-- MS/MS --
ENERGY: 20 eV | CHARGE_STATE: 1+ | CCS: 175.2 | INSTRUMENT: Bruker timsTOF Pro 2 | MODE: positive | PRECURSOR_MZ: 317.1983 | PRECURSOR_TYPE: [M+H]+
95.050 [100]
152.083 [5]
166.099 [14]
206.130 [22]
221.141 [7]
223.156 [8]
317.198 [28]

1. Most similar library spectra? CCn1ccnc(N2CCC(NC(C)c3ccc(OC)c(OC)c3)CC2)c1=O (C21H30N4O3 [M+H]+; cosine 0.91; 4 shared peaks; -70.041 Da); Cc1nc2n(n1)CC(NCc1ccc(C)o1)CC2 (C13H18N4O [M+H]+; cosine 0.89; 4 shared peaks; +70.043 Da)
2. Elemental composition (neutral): C17H24N4O2
3. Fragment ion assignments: 223.156 C11H19N4O+, 221.141 C11H17N4O+, 206.130 C11H16N3O+, 166.099 C8H12N3O+, 152.083 C7H10N3O+, 95.050 C6H7O+
4. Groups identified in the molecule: secondary amine; piperidine; furan
5. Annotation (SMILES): CCn1ccnc(N2CCC(NCc3occc3C)CC2)c1=O
